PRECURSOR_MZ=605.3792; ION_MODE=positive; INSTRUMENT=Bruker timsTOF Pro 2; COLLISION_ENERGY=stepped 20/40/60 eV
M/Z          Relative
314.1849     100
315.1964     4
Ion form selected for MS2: [2M+Na]+
Formula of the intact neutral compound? C16H25N3O2
Formula, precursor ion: C32H50N6NaO4+
Assigned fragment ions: 314.1849 C16H25N3NaO2+
2D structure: [nH]1ccnc1C1CCN(C(=O)C2CCCOC2CC)CC1
